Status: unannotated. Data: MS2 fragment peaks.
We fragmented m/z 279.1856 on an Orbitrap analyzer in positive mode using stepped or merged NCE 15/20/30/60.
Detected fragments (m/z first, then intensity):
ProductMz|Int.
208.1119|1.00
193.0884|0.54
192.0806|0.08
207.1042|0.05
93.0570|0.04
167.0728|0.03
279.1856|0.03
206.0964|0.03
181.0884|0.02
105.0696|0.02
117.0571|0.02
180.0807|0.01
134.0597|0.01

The [M+H]+ assignment implies a neutral mass of 279.1856 - 1.0073 = 278.1783 Da.
Q: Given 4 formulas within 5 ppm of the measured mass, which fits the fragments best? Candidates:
C19H22N2 +0.1 ppm, 99%
C9H20F2N8 +1.5 ppm, 65%
C11H26N4O2S +2.4 ppm, 0%
C16H23FN2O -4.0 ppm, 5%
Note: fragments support C19H22N2 best. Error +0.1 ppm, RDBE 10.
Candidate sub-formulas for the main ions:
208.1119 C15H14N+, loss of pyrrolidine (C4H9N)
207.1042 C15H13N+, loss of C4H10N
193.0884 C14H11N+, loss of C5H12N
192.0806 C14H10N+, loss of C5H13N
What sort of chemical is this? Benzene and substituted derivatives / Styrenes
Identified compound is triprolidine; C19H22N2; Cc1ccc(C(=CCN2CCCC2)c2ccccn2)cc1
